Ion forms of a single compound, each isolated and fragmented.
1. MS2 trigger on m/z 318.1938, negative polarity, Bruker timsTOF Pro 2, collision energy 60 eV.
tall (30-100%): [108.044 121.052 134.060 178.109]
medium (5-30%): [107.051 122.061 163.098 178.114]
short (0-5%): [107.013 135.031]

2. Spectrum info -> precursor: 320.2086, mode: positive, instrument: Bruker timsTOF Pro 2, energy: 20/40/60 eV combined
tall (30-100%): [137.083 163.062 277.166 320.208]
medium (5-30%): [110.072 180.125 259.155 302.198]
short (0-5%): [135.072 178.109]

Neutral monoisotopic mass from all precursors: 319.2011 from 318.1938 as [M-H]-, 319.2013 from 320.2086 as [M+H]+.
1. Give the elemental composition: C16H25N5O2
2. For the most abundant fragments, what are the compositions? from the [M-H]- precursor, 178.109 C8H12N5-; 163.098 C8H11N4-; 122.061 C7H8NO-; 121.052 C5H5N4-; 107.051 C7H7O-
3. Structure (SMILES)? C1(C)CC(CC(=O)Nc2cnc(N3CCNCC3)nc2)C(C)O1
